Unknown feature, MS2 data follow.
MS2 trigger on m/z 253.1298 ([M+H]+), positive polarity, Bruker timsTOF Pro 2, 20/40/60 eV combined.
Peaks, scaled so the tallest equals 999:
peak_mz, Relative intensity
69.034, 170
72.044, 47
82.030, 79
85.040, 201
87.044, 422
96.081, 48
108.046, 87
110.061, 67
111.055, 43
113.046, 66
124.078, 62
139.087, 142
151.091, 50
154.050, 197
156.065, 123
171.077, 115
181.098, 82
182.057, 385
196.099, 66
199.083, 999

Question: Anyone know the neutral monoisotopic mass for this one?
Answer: 252.1222
Question: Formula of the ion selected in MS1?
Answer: C11H17N4O3+
Question: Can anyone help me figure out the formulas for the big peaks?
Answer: 199.083 C7H11N4O3+; 182.057 C7H8N3O3+; 87.044 C4H7O2+
Question: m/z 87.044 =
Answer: C4H7O2+
Question: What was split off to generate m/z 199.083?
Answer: C4H6
Question: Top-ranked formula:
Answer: C11H16N4O3
Question: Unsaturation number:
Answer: 6
Question: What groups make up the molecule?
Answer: amide, alcohol
Question: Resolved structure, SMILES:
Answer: CC=CCNC(=O)c1cn(C2COCC2O)nn1
